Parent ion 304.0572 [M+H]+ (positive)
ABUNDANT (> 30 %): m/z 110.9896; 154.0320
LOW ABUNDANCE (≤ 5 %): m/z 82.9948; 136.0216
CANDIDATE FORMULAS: C14H13N3OS2 (-0.3 ppm), C7H10F4N5O2P (-3.0 ppm), C10H13ClF3NO4 (+4.6 ppm); 27 CHNOPSFCl formulas within 5 ppm
FORMULA: C14H13N3OS2
FRAGMENTS: 154.0320 C7H8NOS+; 110.9896 C5H3OS+
SMILES: O=C(NCCn1ccc(-c2ccsc2)n1)c1ccsc1
INSTRUMENT: Orbitrap ID-X
COLLISION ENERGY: NCE 60%
